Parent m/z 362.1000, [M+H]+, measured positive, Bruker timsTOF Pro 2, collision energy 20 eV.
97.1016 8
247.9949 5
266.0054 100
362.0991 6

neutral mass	361.0915
formula	C16H21ClFNO3S
precursor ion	C16H22ClFNO3S+
fragments	266.0054 C9H10ClFNO3S+; 247.9949 C9H8ClFNO2S+; 97.1016 C7H13+
smiles	CC1CCCCC1N(C)C(=O)CS(=O)(=O)c1ccc(F)c(Cl)c1
name	2-(3-chloro-4-fluorobenzenesulfonyl)-N-methyl-N-(2-methylcyclohexyl)acetamide
